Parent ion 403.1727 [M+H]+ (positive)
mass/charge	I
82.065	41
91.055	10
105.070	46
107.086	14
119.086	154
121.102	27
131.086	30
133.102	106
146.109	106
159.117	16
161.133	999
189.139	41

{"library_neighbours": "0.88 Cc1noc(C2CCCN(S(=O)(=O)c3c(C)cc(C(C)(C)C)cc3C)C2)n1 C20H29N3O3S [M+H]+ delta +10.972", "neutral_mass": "402.1647", "formula": "C18H30N2O4S2", "smiles": "Cc1cc(C(C)(C)C)cc(C)c1S(=O)(=O)N1CCC(NS(C)(=O)=O)CC1", "instrument": "Bruker timsTOF Pro 2", "collision_energy": "40 eV", "ccs": "193.1"}
